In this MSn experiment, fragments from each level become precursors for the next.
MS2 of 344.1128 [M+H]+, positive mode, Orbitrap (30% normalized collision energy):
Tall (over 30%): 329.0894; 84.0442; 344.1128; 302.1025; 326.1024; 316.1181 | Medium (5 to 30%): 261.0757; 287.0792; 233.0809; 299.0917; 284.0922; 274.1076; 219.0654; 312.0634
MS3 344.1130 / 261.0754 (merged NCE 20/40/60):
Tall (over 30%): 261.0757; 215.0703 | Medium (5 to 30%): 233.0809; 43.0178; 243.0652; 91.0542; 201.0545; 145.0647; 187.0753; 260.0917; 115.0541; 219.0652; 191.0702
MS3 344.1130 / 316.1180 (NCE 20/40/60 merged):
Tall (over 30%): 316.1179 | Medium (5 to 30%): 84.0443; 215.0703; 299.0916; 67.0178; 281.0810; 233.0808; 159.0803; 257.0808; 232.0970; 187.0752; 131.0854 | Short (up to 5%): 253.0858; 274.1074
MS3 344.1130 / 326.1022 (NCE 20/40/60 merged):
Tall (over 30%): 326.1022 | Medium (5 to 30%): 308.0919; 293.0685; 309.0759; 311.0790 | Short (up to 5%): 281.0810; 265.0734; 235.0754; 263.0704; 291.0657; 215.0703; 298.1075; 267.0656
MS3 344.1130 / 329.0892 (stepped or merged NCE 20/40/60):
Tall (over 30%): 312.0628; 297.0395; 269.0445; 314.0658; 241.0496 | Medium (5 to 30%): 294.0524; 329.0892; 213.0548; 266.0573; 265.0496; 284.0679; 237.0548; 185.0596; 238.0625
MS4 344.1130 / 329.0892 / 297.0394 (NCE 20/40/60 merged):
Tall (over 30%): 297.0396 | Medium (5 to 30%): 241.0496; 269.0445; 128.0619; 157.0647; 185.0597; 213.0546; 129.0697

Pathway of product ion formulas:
C18H18NO6+, minus C4H5NO gives C14H13O5+
C18H18NO6+, minus CO gives C17H18NO5+
C18H18NO6+, minus H2O gives C18H16NO5+
C18H18NO6+, minus CH3 gives C17H15NO6+, minus CH6N gives C16H9O6+
{"formula": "C18H17NO6", "np_class": "Polyketides / Aromatic polyketides", "name": "Usenamine A", "smiles": "C1(=O)C=C2Oc3c(C(C)=O)c(O)c(C)c(O)c3C2(C)C(=O)C1=C(C)N"}
